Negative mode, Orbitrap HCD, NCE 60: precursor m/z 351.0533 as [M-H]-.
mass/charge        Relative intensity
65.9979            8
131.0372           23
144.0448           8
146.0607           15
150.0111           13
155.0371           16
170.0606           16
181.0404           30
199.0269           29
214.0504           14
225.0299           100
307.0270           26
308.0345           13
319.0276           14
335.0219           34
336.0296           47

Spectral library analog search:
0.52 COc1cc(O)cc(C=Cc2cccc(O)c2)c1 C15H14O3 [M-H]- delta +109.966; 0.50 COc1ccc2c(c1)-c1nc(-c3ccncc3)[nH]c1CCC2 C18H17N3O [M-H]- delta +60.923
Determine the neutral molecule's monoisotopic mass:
352.0615
What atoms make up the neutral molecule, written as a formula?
C19H13ClN2O3
Exercise: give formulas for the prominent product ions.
336.0296 C18H9ClN2O3-; 335.0219 C18H8ClN2O3-; 307.0270 C17H8ClN2O2-; 225.0299 C12H5N2O3-; 214.0504 C12H8NO3-; 181.0404 C11H5N2O-; 170.0606 C11H8NO-; 146.0607 C9H8NO-
Which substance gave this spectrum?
Antifungal agent 1
Write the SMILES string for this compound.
Cn1c2c(c3cc(O)ccc31)C(=O)C(Nc1ccc(Cl)cc1)=CC2=O
